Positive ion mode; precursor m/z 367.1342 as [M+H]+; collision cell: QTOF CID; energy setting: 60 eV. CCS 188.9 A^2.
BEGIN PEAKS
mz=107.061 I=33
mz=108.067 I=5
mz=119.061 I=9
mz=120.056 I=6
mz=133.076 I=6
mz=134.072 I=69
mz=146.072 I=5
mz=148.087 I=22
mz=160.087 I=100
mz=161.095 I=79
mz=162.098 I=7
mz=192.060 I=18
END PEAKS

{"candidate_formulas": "C15H25ClFN2O3P (-1.7 ppm), C18H18N6OS (+1.8 ppm), C23H15FN4 (-3.1 ppm); 109 CHNOPSFCl formulas within 10 ppm", "formula": "C18H18N6OS", "fragments": "192.060 C9H10N3S+; 160.087 C9H10N3+; 148.087 C8H10N3+; 146.072 C8H8N3+; 134.072 C7H8N3+", "smiles": "COc1ccc(-c2nnc(SCc3cn4c(C)cc(C)nc4n3)[nH]2)cc1", "name": "3-[({5,7-dimethylimidazo[1,2-a]pyrimidin-2-yl}methyl)sulfanyl]-5-(4-methoxyphenyl)-4H-1,2,4-triazole"}
